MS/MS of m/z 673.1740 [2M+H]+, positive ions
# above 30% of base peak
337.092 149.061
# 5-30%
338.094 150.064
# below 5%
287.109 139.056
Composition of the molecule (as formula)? C17H17FO4S. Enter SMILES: COc1ccc(F)cc1CS(=O)Cc1cccc2c1OCCO2. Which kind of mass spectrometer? Bruker timsTOF Pro 2. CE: 20/40/60 eV combined. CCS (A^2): 242.9.
